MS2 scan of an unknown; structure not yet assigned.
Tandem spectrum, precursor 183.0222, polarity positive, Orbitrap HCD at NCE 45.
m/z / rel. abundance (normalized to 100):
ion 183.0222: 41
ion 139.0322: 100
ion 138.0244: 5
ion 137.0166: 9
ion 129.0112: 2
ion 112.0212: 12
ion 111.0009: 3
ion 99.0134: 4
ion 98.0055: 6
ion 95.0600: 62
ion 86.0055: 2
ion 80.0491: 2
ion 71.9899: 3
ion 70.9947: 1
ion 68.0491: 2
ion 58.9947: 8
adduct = [M+H]+
formula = C7H6N2O2S
smiles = Cc1nc2sccn2c1C(=O)O
